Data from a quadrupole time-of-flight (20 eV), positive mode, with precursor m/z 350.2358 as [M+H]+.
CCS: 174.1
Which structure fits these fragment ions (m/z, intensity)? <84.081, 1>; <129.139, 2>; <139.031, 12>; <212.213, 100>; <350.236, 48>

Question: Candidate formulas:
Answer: C20H32ClN3 (+0.1 ppm), C18H28FN5O (+2.1 ppm), C19H37Cl2N (-5.1 ppm), C13H31N7O2S (+7.2 ppm); 17 CHNOPSFCl formulas within 10 ppm
Question: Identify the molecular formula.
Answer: C18H28FN5O
Question: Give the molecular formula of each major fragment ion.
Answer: 212.213 C12H26N3+; 139.031 C6H4FN2O+
Question: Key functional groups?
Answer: tertiary amine; urea; pyridine; piperidine; piperazine; aryl fluoride
Question: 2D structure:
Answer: CC(C)N1CCN(C2CCN(C(=O)Nc3ccncc3F)CC2)CC1
